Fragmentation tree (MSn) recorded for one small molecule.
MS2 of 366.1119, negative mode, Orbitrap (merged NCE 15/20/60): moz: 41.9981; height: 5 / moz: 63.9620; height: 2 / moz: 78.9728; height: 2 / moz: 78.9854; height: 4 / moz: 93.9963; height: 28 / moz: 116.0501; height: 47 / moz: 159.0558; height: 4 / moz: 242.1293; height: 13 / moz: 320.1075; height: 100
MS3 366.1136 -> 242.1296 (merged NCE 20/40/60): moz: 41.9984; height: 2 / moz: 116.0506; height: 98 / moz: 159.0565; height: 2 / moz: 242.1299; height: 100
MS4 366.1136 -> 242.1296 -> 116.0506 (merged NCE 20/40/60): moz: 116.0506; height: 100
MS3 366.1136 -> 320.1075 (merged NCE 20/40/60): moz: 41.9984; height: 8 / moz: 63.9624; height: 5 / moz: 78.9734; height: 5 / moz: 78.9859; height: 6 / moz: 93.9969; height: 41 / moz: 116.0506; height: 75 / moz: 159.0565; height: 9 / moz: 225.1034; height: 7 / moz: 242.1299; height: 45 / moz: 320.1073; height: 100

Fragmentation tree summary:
C16H20N3O5S- -(C2H4O4S)-> C14H16N3O- -(C6H10N2O)-> C8H6N-
C16H20N3O5S- -(CH2O2)-> C15H18N3O3S-
adduct: [M+HCOO]-
formula: C15H19N3O3S
smiles: CS(=O)(=O)N1CCCC(NC(=O)c2cc3ccccc3[nH]2)C1
